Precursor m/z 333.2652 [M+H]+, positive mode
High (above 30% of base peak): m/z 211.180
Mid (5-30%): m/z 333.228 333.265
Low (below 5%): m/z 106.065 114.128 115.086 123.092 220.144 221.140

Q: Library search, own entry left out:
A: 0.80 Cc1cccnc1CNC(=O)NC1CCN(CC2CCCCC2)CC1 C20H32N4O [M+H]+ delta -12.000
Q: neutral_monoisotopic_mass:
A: 332.2576
Q: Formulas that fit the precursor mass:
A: C19H32N4O (+0.9 ppm), C19H40S2 (+2.3 ppm), C16H33FN4O2 (-2.5 ppm), C18H37ClN2O (-4.6 ppm); 6 CHNOPSFCl formulas within 5 ppm
Q: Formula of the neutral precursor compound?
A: C19H32N4O
Q: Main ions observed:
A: 211.180 C12H23N2O+, 123.092 C7H11N2+
Q: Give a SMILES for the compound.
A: CC1CC(C)CN(C(C)(C)CNC(=O)NCCc2ccccn2)C1
Q: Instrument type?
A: Orbitrap ID-X
Q: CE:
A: NCE 20
